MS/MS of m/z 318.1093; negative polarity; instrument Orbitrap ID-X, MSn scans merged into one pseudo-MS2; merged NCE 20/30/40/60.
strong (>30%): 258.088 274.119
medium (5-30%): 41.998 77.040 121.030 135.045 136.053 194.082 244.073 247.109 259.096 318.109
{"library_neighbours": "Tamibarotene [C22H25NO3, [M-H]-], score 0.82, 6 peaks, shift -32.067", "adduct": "[M-H]-", "candidate_formulas": "C15H17N3O5 (-0.8 ppm), C16H18FN3OS (+3.5 ppm), C15H20ClF2NO2 (+4.7 ppm); 22 CHNOPSFCl formulas within 5 ppm", "formula": "C15H17N3O5", "precursor_ion": "C15H16N3O5-", "smiles": "COc1cc(C(=O)Nc2cnn(CC(=O)O)c2)cc(OC)c1C"}
